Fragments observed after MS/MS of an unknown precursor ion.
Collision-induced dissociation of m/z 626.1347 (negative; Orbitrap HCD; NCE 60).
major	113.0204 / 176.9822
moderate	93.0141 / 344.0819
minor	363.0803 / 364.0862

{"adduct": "[M-H]-", "fragments": "176.9822 C6H3F2O2S-; 93.0141 C6H2F-", "formula": "C29H27F2N5O5S2", "rdbe": "18", "smiles": "COc1ncc(-c2ccc3nccc(C#CCN4CCN(S(C)(=O)=O)CC4)c3c2)cc1NS(=O)(=O)c1ccc(F)cc1F"}
